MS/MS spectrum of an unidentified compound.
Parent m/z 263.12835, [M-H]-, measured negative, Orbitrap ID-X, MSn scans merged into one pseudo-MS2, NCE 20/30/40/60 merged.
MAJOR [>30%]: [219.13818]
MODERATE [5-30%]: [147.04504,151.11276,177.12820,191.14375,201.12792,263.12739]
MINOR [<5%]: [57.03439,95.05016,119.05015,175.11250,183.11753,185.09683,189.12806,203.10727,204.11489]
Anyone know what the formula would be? C15H20O4. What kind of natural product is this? Terpenoids; Sesquiterpenoids. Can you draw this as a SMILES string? CC1=C2CC3OC3(C)CCC3OC3(C)CC2OC1=O.
